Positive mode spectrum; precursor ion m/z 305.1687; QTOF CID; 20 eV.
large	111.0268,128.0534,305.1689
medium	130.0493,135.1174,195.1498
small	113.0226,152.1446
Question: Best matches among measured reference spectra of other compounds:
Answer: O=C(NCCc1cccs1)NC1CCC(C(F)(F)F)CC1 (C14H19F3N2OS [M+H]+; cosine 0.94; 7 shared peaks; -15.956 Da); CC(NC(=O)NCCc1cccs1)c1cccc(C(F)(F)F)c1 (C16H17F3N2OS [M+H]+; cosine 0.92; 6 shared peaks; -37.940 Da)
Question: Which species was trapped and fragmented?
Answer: [M+H]+
Question: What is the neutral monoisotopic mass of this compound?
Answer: 304.1609
Question: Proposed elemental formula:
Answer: C17H24N2OS
Question: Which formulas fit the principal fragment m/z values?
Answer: 195.1498 C11H19N2O+; 152.1446 C10H18N+; 135.1174 C10H15+; 128.0534 C6H10NS+; 111.0268 C6H7S+
Question: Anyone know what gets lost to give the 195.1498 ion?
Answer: C6H6S
Question: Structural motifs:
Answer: urea; thiophene
Question: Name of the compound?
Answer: 3-[2-(thiophen-2-yl)ethyl]-1-{tricyclo[5.2.1.0,2,6]decan-8-yl}urea
Question: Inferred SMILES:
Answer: O=C(NCCc1cccs1)NC1CC2CC1C1CCCC21
